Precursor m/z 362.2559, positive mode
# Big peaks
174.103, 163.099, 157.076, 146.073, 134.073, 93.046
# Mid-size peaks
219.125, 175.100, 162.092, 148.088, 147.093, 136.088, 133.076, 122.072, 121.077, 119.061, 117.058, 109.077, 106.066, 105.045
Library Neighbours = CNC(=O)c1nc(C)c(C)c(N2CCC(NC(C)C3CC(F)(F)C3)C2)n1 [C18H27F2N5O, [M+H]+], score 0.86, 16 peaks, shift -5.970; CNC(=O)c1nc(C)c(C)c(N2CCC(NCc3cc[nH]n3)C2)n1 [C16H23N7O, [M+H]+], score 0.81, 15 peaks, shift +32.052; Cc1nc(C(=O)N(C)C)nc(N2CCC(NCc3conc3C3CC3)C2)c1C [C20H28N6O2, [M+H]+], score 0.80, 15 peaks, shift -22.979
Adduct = [M+H]+
Candidate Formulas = C17H36N3O3P (-2.2 ppm), C19H31N5O2 (+2.3 ppm), C16H35N5O2S (-7.0 ppm), C14H29F2N9 (-7.7 ppm), C16H32F5N3 (-8.3 ppm); 14 CHNOPSFCl formulas within 10 ppm
Formula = C19H31N5O2
Groups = amide; methoxy; secondary amine; pyrrolidine; pyrimidine
Smiles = c1(C)c(C)nc(C(=O)N(C)C)nc1N1CCC(NCC2CC(OC)C2)C1
Instrument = Bruker timsTOF Pro 2
Collision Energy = 60 eV
Ccs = 185.4
